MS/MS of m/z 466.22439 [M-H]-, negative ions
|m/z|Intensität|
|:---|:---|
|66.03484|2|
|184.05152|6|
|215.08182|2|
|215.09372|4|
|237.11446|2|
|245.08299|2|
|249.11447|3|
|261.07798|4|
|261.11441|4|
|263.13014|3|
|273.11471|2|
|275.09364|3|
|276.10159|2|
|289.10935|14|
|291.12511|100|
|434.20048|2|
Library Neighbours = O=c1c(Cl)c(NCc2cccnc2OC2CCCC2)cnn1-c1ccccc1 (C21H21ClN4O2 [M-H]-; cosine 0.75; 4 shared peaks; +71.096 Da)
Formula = C28H29N5O2
Fragments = 291.12511 C17H15N4O-, 289.10935 C17H13N4O-, 263.13014 C16H15N4-, 261.11441 C16H13N4-, 215.09372 C11H11N4O-
Rdbe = 17
Smiles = COc1nc2c(c(C)nn2-c2ccccc2)c(C)c1CCC(=O)NCCc1c[nH]c2ccccc12
Name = N-[2-(1H-INDOL-3-YL)ETHYL]-3-{6-METHOXY-3,4-DIMETHYL-1-PHENYL-1H-PYRAZOLO[3,4-B]PYRIDIN-5-YL}PROPANAMIDE
Instrument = Orbitrap ID-X, MSn scans merged into one pseudo-MS2
Collision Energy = NCE 20/30/40/60 merged
